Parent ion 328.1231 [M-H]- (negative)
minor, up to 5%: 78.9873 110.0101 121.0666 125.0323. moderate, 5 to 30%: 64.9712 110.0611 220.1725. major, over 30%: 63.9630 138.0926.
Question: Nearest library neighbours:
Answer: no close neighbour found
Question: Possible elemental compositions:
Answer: C15H23NO5S (+2.1 ppm), C18H20ClN3O (+2.7 ppm), C15H20FNO6 (+8.8 ppm); 45 CHNOPSFCl formulas within 10 ppm
Question: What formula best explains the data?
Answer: C15H23NO5S
Question: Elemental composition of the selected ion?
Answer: C15H22NO5S-
Question: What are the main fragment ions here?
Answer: 220.1725 C14H22NO-; 138.0926 C8H12NO-; 110.0611 C6H8NO-; 64.9712 HO2S-; 63.9630 O2S-
Question: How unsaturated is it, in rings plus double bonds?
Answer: 5
Question: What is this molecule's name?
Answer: 2-{[(1,1-dioxo-1lambda6-thian-4-yl)methyl]carbamoyl}spiro[3.3]heptane-2-carboxylic acid
Question: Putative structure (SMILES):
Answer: O=C(O)C1(C(=O)NCC2CCS(=O)(=O)CC2)CC2(CCC2)C1
Question: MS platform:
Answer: Bruker timsTOF Pro 2
Question: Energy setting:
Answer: 60 eV
Question: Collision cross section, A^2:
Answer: 182.7
